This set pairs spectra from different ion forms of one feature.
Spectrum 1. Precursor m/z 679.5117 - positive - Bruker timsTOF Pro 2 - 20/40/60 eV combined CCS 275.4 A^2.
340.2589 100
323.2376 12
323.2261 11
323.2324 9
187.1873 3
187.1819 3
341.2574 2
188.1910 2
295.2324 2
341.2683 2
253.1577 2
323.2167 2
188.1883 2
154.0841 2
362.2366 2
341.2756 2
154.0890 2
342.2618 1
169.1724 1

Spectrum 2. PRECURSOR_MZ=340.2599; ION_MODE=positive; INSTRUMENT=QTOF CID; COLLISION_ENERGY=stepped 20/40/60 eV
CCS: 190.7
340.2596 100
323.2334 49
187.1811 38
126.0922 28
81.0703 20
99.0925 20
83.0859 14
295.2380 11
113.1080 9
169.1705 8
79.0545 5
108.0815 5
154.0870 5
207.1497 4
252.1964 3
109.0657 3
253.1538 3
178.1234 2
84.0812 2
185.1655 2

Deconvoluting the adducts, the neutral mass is 339.2522 from 679.5117 as [2M+H]+; 339.2526 from 340.2599 as [M+H]+.
{"formula": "C18H33N3O3", "fragments": "from the [2M+H]+ precursor, 340.2589 C18H34N3O3+, 323.2324 C18H31N2O3+", "smiles": "C(O)(CN1CCN(C(=O)C2CCC(C(N)=O)CC2)CC1)C(C)(C)C"}
